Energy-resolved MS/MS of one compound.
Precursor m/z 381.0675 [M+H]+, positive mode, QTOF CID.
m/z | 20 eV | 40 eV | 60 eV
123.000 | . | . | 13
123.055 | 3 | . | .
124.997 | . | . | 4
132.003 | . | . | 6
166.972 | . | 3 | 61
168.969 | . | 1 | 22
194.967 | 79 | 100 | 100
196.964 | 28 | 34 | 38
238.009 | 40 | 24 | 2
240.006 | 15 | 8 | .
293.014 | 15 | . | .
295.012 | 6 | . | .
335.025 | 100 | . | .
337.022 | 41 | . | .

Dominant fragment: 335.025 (C15H12ClN2O3S+) at low energy, 194.967 (C9H4ClOS+) at high energy.
Peak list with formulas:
335.025 C15H12ClN2O3S+; 293.014 C13H10ClN2O2S+; 238.009 C11H9ClNOS+; 194.967 C9H4ClOS+; 166.972 C8H4ClS+
Candidate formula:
C17H17ClN2O4S
Canonical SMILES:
C(C(=O)OCC)C1C(=O)NCCN1C(=O)c1sc2ccccc2c1Cl
